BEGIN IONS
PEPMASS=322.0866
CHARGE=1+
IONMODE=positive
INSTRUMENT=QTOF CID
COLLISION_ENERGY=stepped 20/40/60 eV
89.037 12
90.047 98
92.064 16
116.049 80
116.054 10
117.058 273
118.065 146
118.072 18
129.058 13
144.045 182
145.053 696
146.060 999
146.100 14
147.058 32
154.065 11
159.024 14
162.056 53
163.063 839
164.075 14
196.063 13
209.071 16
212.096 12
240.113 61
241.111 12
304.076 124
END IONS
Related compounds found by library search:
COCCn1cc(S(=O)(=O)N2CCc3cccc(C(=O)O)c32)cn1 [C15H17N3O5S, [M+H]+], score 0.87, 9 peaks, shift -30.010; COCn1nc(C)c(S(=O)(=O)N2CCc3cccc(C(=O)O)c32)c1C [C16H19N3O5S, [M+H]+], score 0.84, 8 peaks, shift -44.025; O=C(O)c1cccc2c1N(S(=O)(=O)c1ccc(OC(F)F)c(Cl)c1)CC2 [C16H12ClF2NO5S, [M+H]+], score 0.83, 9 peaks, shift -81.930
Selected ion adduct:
[M+H]+
exact_mass_neutral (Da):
321.0783
Which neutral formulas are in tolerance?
C17H14F3NS (-1.8 ppm), C14H15N3O4S (+3.1 ppm), C10H19Cl2F2N3O2 (-9.1 ppm); 73 CHNOPSFCl formulas within 10 ppm
Based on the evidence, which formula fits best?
C14H15N3O4S
Calculate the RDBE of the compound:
9
Moieties:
carboxylic acid, aniline nitrogen, sulfonamide, benzene ring, pyrazole
Proposed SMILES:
Cc1c(S(=O)(=O)N2CCc3cccc(C(=O)O)c32)cnn1C
